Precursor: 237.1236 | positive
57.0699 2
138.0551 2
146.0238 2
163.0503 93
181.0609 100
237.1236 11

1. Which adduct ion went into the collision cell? [M+H]+
2. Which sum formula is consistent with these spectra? C12H16N2O3
3. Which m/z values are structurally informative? 57.0699 = butyl cation
4. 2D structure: CC(C)(C)NC(=O)Nc1cccc(C(=O)O)c1
5. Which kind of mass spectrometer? Orbitrap ID-X
6. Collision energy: NCE 20
